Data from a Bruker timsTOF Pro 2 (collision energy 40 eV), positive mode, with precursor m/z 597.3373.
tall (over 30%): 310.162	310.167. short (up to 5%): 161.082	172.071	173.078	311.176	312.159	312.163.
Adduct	[2M+Na]+
Formula	C15H21N5O
Fragments	310.162 C15H21N5NaO+
Smiles	CCc1nn(C)c2[nH]nc(NC(=O)C3CC4CCC3C4)c12
Name	N-{4-ethyl-6-methyl-1H,6H-[1,2]diazolo[3,4-c]pyrazol-3-yl}bicyclo[2.2.1]heptane-2-carboxamide
